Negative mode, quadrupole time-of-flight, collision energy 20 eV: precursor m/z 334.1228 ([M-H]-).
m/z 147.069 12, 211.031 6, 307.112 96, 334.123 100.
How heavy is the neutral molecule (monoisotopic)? 335.1304
MolecularFormula: C16H21N3O3S
Fragment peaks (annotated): 307.112 C15H19N2O3S-; 147.069 C9H9NO-
Unsaturation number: 8
Tentative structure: CC(=O)Nc1cc(S(=O)(=O)N(C)C(C)(C#N)C2CC2)ccc1C
